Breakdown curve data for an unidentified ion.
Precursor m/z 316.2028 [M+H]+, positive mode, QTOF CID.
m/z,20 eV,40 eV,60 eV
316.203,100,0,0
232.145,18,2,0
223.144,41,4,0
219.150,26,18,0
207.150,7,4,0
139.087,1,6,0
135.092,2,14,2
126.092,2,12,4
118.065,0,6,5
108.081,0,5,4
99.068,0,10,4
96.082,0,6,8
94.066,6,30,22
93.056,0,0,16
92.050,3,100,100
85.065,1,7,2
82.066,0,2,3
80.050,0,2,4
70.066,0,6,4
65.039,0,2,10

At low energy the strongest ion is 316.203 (C18H26N3O2+), but at high energy 92.050 (C6H6N+) outgrows it.
List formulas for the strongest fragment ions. 232.145 C13H18N3O+; 223.144 C12H19N2O2+; 219.150 C13H19N2O+; 135.092 C8H11N2+; 126.092 C7H12NO+; 94.066 C6H8N+; 92.050 C6H6N+. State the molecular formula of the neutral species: C18H25N3O2. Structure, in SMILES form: O=C1C(N(Cc2cccnc2)CC2CCCO2)CCN1C1CC1.
